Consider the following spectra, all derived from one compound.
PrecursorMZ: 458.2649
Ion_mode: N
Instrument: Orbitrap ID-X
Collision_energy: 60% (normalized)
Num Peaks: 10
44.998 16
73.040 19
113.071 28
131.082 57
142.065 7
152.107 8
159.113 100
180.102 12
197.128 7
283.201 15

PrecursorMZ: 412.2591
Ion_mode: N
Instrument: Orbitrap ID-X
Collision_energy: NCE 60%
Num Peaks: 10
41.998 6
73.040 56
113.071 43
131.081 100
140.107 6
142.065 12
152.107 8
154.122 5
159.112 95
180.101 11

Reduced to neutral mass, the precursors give 413.2667 from 458.2649 as [M+HCOO]-; 413.2664 from 412.2591 as [M-H]-.
{"formula": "C24H35N3O3", "fragments": "from the [M+HCOO]- precursor, 283.201 C15H27N2O3-, 197.128 C10H17N2O2-, 180.102 C10H14NO2-, 159.113 C7H15N2O2-, 152.107 C9H14NO-", "class": "Organic acids and derivatives > Carboxylic acids and derivatives > Amino acids, peptides, and analogues", "smiles": "CCOCCCNC(=O)C(Cc1c[nH]c2ccccc12)NC(=O)C1CCC(C)CC1", "name": "N-(3-ETHOXYPROPYL)-3-(1H-INDOL-3-YL)-2-[(4-METHYLCYCLOHEXYL)FORMAMIDO]PROPANAMIDE"}
